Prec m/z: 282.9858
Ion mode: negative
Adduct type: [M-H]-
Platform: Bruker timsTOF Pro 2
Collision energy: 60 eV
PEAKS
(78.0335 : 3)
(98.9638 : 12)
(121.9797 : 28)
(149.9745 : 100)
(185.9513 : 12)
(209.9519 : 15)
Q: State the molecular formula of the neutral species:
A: C12H7Cl2FN2O
Q: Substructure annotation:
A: amide, benzene ring, pyridine, aryl fluoride, aryl chloride
Q: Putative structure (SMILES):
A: O=C(Nc1cc(Cl)c(Cl)cc1F)c1cccnc1
